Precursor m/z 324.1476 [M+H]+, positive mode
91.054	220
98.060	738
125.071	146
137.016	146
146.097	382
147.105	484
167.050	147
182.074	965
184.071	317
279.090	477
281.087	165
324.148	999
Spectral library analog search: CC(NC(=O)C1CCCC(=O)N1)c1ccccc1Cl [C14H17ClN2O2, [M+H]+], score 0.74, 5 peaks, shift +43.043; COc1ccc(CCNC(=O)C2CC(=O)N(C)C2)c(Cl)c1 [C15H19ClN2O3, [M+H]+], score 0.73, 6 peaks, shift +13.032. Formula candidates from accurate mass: C16H22ClN3O2 (+0.8 ppm), C13H23ClFN3O3 (-2.7 ppm), C22H17N3 (-6.0 ppm), C19H18FN3O (-9.5 ppm); 35 CHNOPSFCl formulas within 10 ppm. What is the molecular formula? C16H22ClN3O2. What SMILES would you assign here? N(C(=O)CN1CCCC1=O)C(CN(C)C)c1ccc(Cl)cc1. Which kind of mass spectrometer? Bruker timsTOF Pro 2. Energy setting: stepped 20/40/60 eV. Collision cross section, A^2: 177.3.
